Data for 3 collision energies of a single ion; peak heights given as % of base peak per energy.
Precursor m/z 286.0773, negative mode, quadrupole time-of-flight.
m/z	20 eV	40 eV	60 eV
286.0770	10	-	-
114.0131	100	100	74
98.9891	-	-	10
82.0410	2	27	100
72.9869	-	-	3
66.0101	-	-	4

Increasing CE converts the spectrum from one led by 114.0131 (C3H4N3S-) to one led by 82.0410 (C3H4N3-).
Precursor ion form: [M-H]-. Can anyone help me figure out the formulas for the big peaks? 114.0131 C3H4N3S-; 82.0410 C3H4N3-. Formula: C13H13N5OS. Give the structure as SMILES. O=C(CCSc1nncn1C)Nc1ccc(C#N)cc1. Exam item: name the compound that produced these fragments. N-(4-cyanophenyl)-3-[(4-methyl-4H-1,2,4-triazol-3-yl)sulfanyl]propanamide.
